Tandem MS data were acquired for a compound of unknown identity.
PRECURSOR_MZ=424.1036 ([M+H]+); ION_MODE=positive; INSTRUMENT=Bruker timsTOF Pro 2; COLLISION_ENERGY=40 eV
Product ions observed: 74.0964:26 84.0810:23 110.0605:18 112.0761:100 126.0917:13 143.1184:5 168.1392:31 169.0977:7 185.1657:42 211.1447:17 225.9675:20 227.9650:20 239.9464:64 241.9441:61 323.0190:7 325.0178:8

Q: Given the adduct [M+H]+, what is the neutral mass? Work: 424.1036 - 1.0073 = 423.0963 Da.
The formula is C19H23BrFN3O2 (+1.3 ppm, RDBE 9).
MS2 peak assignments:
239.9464 C9H4BrFNO+, loss of C10H20N2O
185.1657 C10H21N2O+, loss of C9H3BrFNO
168.1392 C10H18NO+, loss of C9H6BrFN2O
112.0761 C6H10NO+, loss of C13H14BrFN2O
110.0605 C6H8NO+, loss of C13H16BrFN2O
84.0810 C5H10N+, loss of C14H14BrFN2O2; tetrahydropyridinium (piperidine type)
74.0964 C4H12N+, loss of C15H12BrFN2O2
Fragment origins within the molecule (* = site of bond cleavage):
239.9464 *C(=O)c1cc2c(F)cc(Br)cc2[nH]1
185.1657 *N1CCC(C(=O)N(C)C(C)C)CC1
168.1392 *CCC(CC*)C(=O)N(C)C(C)C
84.0810 *C1CCN(*)CC1
The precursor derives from 1-(6-bromo-4-fluoro-1H-indole-2-carbonyl)-N-methyl-N-(propan-2-yl)piperidine-4-carboxamide (C19H23BrFN3O2), SMILES CC(C)N(C)C(=O)C1CCN(C(=O)c2cc3c(F)cc(Br)cc3[nH]2)CC1.
